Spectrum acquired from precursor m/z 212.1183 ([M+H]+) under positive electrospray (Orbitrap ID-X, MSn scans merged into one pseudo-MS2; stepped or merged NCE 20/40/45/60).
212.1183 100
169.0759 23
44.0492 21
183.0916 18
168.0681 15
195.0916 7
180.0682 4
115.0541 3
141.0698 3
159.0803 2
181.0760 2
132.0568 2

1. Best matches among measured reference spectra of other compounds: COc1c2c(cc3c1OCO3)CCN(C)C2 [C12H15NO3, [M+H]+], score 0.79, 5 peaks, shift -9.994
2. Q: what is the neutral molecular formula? C13H13N3
3. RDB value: 9
4. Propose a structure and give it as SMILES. c1cnc2cc3c(cc2n1)C1CNCC3C1
5. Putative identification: Varenicline
